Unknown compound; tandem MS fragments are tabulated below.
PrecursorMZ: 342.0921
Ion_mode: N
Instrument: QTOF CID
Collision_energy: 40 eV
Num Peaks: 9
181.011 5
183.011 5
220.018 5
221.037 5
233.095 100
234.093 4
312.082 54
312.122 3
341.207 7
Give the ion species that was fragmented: [M-H]-
If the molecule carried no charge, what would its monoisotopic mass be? 343.0991
What's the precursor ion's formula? C17H16N3O3S-
Deduce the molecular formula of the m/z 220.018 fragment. C9H6N3O2S-
Molecular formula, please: C17H17N3O3S
double_bond_equivalents: 11
Molecular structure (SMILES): CS(=O)(=O)c1ccc2ncnc(NC(CO)c3ccccc3)c2c1
